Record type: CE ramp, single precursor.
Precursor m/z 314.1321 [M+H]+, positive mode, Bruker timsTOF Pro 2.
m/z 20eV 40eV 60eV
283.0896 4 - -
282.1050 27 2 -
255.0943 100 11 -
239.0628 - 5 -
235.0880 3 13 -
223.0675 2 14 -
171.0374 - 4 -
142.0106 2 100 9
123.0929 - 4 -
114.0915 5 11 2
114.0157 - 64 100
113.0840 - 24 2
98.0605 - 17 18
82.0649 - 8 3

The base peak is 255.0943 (C12H13F2N2O2+) when the collision energy is low and 114.0157 (C5H2F2N+) when it is high.
Question: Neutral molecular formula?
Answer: C14H17F2N3O3
Question: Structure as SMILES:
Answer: CNC(=O)C1(COC)CCCN1C(=O)c1ncc(F)cc1F
Question: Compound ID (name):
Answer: 1-(3,5-difluoropyridine-2-carbonyl)-2-(methoxymethyl)-N-methylpyrrolidine-2-carboxamide
